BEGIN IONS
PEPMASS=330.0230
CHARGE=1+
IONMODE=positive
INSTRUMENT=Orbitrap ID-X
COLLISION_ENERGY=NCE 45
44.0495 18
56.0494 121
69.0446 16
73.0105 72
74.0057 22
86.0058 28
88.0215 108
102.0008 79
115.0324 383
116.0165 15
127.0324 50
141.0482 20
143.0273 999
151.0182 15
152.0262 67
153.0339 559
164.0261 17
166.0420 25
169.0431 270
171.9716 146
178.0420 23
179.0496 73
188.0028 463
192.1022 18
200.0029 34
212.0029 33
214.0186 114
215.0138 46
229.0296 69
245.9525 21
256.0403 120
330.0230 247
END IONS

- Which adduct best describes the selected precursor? [M+H]+
- Neutral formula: C13H13Cl2N3OS
- In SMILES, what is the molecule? O=C1CSC(N2CCN(c3ccc(Cl)c(Cl)c3)CC2)=N1
